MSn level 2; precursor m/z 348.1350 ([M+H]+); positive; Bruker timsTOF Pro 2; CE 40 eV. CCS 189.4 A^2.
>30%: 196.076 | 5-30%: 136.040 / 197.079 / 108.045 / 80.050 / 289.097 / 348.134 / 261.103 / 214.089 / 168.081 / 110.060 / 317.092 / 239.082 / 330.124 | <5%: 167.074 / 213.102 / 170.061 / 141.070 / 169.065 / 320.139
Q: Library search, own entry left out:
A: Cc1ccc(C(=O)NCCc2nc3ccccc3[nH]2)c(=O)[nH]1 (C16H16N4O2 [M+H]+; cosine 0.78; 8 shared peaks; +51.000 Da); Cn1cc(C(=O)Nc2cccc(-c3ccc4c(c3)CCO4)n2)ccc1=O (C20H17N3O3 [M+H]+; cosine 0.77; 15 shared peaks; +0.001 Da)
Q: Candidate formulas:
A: C20H17N3O3 (+2.1 ppm), C12H21N5O5S (+4.0 ppm), C11H23ClFN3O6 (+5.1 ppm), C12H28Cl2N3O2P (-5.5 ppm), C9H23ClFN7O2S (-8.4 ppm); 76 CHNOPSFCl formulas within 10 ppm
Q: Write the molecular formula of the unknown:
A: C20H17N3O3
Q: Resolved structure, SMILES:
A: Cn1ccc(C(=O)Nc2cccc(-c3ccc4c(c3)CCO4)n2)cc1=O
